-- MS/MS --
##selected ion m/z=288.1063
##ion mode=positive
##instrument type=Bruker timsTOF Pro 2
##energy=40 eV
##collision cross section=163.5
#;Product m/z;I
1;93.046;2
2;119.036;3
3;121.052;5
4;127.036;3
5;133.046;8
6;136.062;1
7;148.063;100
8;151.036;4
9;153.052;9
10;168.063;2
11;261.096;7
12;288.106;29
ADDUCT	[M+H]+
FRAGMENTS	153.052 C9H7F2+; 151.036 C9H5F2+; 148.063 C6H6N5+; 133.046 C9H6F+; 121.052 C5H5N4+
FORMULA	C14H11F2N5
GROUPS	benzene ring, pyrazole, pyrimidine, aryl fluoride
SMILES	Fc1ccc2c(c1F)CN(c1ncnc3[nH]ncc13)CC2
NAME	7,8-difluoro-2-{1H-pyrazolo[3,4-d]pyrimidin-4-yl}-1,2,3,4-tetrahydroisoquinoline
